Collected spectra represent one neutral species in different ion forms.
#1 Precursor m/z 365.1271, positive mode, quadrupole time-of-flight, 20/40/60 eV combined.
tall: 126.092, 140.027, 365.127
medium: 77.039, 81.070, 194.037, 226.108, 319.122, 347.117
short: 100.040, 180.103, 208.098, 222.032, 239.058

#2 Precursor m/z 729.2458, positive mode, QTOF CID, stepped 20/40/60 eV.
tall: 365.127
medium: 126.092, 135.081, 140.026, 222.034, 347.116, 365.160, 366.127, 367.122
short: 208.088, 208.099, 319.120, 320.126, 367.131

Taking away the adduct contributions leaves 364.1198 from 365.1271 as [M+H]+; 364.1193 from 729.2458 as [2M+H]+.
1. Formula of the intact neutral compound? C18H21ClN2O4
2. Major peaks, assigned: from the [2M+H]+ precursor, 365.127 C18H22ClN2O4+, 347.116 C18H20ClN2O3+, 140.026 C7H7ClN+, 135.081 C9H11O+, 126.092 C7H12NO+
3. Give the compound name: 4-[1-(2-chlorophenyl)-5-oxopyrrolidine-3-amido]cyclohexane-1-carboxylic acid
4. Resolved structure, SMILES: O=C(O)C1CCC(NC(=O)C2CC(=O)N(c3ccccc3Cl)C2)CC1
